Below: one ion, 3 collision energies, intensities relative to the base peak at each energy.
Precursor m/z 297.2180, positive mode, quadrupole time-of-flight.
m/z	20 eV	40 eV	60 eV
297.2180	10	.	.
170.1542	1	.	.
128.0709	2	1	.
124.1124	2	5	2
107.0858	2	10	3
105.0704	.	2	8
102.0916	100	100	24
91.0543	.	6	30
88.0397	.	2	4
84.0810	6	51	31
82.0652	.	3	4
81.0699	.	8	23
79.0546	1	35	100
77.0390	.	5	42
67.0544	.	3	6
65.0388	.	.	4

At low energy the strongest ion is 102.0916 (C5H12NO+), but at high energy 79.0546 (C6H7+) outgrows it.
adduct	[M+H]+
fragments	102.0916 C5H12NO+, 91.0543 C7H7+, 84.0810 C5H10N+, 81.0699 C6H9+, 79.0546 C6H7+, 77.0390 C6H5+
formula	C16H28N2O3
smiles	C12(CCCC1)C(NC(=O)N(CCO)C1CC1)CC2OCC
